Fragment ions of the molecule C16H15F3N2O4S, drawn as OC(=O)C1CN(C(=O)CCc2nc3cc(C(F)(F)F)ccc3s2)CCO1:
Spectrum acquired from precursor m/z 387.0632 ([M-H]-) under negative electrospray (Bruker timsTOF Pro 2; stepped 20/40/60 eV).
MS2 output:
Strong (above 30% of base peak):
387.063 [C16H14F3N2O4S-], 130.051 [C5H8NO3-]
Medium (5-30%):
343.073 [C15H14F3N2O2S-], 201.994 [C8H3F3NS-], 299.047
Weak (below 5%):
256.005 [C11H5F3NOS-]
Collision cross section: 186.5
